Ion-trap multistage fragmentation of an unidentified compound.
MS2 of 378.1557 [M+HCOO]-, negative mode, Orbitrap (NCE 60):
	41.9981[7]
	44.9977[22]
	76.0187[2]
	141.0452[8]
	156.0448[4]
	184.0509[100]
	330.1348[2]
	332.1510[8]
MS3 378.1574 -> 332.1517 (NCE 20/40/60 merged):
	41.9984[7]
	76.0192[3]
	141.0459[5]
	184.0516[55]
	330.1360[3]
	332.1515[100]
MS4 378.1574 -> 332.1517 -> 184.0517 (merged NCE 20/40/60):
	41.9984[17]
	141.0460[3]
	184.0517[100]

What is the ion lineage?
C20H20N5O3- -(CH2O2)-> C19H18N5O- -(C9H12N2)-> C10H6N3O-
1. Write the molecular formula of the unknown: C19H19N5O
2. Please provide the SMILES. O=C(Nc1cccc(-c2ccn[nH]2)c1)c1ccc(N2CCCC2)nc1
